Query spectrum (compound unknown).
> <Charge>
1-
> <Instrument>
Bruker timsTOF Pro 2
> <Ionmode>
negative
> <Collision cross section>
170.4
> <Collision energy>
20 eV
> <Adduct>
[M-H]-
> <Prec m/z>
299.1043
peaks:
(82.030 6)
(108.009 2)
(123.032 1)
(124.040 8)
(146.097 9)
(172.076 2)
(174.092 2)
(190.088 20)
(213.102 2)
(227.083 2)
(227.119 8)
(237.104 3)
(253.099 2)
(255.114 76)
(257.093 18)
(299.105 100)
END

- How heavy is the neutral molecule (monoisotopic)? 300.1110
- What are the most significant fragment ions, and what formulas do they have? 257.093 C14H13N2O3-, 255.114 C15H15N2O2-, 227.119 C14H15N2O-, 190.088 C11H12NO2-, 146.097 C10H12N-, 124.040 C6H6NO2-, 82.030 C4H4NO-
- What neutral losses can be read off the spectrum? CO2 (carbon dioxide) to 255.114
- Write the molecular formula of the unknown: C16H16N2O4
- RDBE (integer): 10
- Substructures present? carboxylic acid; amide; benzene ring
- Deduced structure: O=C(c1ncoc1C)N1CCC(CC(=O)O)c2ccccc21
